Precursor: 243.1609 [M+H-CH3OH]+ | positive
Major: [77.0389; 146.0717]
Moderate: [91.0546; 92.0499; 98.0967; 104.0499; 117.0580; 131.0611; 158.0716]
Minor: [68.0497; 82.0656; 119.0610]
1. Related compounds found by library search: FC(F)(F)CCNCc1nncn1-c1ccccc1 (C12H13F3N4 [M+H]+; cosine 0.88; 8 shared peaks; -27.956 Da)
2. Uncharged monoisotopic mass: 274.1794
3. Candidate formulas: C15H22N4O (+1.7 ppm), C12H23FN4O2 (-2.4 ppm), C15H30S2 (+3.4 ppm), C10H22F4N4 (+6.5 ppm), C14H26O5 (+6.6 ppm); 8 CHNOPSFCl formulas within 10 ppm
4. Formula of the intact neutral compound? C15H22N4O
5. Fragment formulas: 158.0716 C9H8N3+, 146.0717 C8H8N3+, 98.0967 C6H12N+, 82.0656 C5H8N+, 77.0389 C6H5+, 68.0497 C4H6N+
6. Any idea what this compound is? (2-methoxy-2-methylbutyl)[(4-phenyl-4H-1,2,4-triazol-3-yl)methyl]amine
7. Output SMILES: CCC(C)(CNCc1nncn1-c1ccccc1)OC
8. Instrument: Bruker timsTOF Pro 2
9. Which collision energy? 60 eV
10. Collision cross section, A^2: 161.3
